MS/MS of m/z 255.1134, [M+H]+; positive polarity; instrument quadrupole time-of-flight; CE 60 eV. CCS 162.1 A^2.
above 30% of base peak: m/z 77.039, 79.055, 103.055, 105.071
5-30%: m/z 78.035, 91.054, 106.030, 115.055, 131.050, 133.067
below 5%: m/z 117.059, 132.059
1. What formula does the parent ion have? C15H15N2O2+
2. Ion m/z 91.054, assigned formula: C7H7+
3. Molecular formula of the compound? C15H14N2O2
4. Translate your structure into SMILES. N#Cc1ccc(CNC2c3ccccc3CC2O)o1
